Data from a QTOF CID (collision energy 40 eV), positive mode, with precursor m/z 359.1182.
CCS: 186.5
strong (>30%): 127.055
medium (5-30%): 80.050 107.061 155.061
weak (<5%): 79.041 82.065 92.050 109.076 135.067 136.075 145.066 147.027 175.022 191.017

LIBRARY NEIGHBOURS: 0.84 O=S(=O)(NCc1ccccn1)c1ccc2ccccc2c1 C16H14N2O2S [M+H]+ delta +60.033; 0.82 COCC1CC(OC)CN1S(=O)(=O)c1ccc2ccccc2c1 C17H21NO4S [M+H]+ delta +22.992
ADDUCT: [M+H]+
NEUTRAL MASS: 358.1100
CANDIDATE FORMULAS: C17H18N4O3S (+2.7 ppm), C15H20F2N4S2 (+3.3 ppm), C9H17ClF2N8O3 (+8.1 ppm); 104 CHNOPSFCl formulas within 10 ppm
FORMULA: C17H18N4O3S
PRECURSOR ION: C17H19N4O3S+
FRAGMENTS: 127.055 C10H7+, 107.061 C6H7N2+, 80.050 C5H6N+
SMILES: c12ccccc1cc(S(=O)(=O)N1CC(OC)C(c3c[nH]nn3)C1)cc2
NAME: 4-[(3S,4S)-4-methoxy-1-(naphthalene-2-sulfonyl)pyrrolidin-3-yl]-1H-1,2,3-triazole
